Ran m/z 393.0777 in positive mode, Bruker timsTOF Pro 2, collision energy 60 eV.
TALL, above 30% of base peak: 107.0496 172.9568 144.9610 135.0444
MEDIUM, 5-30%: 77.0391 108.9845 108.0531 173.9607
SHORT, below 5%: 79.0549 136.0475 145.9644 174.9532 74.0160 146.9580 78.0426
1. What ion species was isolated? [M+H]+
2. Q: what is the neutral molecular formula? C19H18Cl2N2O3
3. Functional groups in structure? carboxylic acid; amide; tertiary amine; benzene ring; piperazine; aryl chloride
4. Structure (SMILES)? O=C(O)c1ccc(CN2CCN(C(=O)c3c(Cl)cccc3Cl)CC2)cc1
5. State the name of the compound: 4-{[4-(2,6-dichlorobenzoyl)piperazin-1-yl]methyl}benzoic acid
